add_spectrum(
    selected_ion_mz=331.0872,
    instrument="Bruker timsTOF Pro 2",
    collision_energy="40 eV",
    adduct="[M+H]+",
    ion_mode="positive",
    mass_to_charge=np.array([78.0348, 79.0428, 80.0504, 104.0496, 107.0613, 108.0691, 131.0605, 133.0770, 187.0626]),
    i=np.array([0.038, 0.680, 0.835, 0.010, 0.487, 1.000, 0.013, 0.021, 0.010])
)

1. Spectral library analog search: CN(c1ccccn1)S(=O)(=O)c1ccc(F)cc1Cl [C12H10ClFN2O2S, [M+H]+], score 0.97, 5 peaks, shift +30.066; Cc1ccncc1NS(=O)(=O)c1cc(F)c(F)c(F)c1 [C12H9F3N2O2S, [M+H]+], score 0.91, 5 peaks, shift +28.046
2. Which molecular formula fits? C15H14N4O3S
3. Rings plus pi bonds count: 11
4. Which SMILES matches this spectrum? CN(c1ccccn1)S(=O)(=O)c1cnc2onc(C3CC3)c2c1
